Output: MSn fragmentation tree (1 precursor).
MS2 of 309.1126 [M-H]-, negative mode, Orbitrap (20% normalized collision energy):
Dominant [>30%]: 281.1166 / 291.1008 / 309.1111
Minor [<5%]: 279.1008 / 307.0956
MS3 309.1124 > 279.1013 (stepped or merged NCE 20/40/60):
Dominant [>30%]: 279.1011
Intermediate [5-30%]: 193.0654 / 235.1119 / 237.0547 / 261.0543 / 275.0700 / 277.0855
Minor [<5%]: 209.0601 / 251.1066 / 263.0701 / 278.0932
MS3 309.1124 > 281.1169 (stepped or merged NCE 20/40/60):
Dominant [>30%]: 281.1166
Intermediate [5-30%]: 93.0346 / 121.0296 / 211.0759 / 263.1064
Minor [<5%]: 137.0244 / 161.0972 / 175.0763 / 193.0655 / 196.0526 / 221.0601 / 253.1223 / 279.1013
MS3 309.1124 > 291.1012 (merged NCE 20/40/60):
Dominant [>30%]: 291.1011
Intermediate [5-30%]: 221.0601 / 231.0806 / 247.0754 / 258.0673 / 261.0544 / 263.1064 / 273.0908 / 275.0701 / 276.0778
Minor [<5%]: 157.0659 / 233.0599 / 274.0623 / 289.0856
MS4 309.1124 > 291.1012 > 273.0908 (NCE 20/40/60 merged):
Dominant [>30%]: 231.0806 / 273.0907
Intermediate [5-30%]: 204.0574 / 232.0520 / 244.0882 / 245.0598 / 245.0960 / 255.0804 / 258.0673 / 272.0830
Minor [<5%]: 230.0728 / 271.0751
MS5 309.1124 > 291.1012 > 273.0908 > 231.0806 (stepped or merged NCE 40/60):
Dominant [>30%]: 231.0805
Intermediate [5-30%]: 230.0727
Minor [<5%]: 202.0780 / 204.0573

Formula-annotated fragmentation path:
C19H17O4- -(CH2O)-> C18H15O3-
C19H17O4- -(CO)-> C18H17O3-
C19H17O4- -(H2O)-> C19H15O3- -(H2O)-> C19H13O2- -(C2H2O)-> C17H11O-
{"formula": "C19H18O4", "smiles": "CC1Cc2ccc3c(c2C(O)C1)C(=O)c1cccc(O)c1C3O"}
